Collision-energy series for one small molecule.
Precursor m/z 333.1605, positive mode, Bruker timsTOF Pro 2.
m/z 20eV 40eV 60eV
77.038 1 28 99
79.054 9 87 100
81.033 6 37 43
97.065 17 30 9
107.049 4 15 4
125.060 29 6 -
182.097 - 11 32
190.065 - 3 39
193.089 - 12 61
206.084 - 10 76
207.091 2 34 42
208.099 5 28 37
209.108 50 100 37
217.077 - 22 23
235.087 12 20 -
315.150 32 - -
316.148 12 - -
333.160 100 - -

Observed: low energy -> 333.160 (C21H21N2O2+) base peak; high energy -> 79.054 (C6H7+) base peak.
Which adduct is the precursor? [M+H]+
Can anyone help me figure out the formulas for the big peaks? 315.150 C21H19N2O+; 235.087 C15H11N2O+; 217.077 C15H9N2+; 209.108 C14H13N2+; 208.099 C14H12N2+; 207.091 C14H11N2+; 206.084 C14H10N2+; 193.089 C14H11N+
Formula: C21H20N2O2
Canonical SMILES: O=C(Nc1c(-c2ccccc2)[nH]c2ccccc12)C1CC2CCC1O2
Which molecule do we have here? rac-(1R,2S,4S)-N-(2-phenyl-1H-indol-3-yl)-7-oxabicyclo[2.2.1]heptane-2-carboxamide
